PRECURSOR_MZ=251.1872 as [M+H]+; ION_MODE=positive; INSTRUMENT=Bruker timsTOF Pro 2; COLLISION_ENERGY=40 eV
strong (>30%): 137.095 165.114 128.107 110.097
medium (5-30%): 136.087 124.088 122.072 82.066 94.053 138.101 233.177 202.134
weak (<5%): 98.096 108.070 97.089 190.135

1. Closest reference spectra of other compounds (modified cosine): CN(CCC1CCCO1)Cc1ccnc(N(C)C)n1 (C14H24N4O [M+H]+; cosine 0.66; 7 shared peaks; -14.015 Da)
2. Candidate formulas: C13H22N4O (+2.2 ppm), C10H23FN4O2 (-2.3 ppm), C11H27N2O2P (-4.4 ppm); 5 CHNOPSFCl formulas within 10 ppm
3. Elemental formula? C13H22N4O
4. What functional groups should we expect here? alcohol, tertiary amine, piperidine, pyrimidine
5. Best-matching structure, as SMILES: CN(C)c1nccc(CN2CCC(C)(O)CC2)n1
